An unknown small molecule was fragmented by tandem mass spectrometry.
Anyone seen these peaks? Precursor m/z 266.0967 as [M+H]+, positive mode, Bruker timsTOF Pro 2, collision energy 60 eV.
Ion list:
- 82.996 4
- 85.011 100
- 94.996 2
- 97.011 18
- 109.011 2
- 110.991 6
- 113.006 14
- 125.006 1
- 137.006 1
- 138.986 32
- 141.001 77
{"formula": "C12H15N3O2S", "smiles": "CN(CCn1cccn1)Cc1ccsc1C(=O)O"}
